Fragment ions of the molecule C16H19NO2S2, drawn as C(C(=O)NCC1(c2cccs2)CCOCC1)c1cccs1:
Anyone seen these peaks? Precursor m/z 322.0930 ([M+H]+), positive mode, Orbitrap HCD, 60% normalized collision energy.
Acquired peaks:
83.049 28 C5H7O+
84.081 4 C5H10N+
97.011 100 C5H5S+
97.065 9 C6H9O+
99.027 10 C5H7S+
111.027 4 C6H7S+
125.006 17 C6H5OS+
126.038 16 C6H8NS+
129.070 5
135.027 20 C8H7S+
137.042 12 C8H9S+
163.058 4 C10H11S+
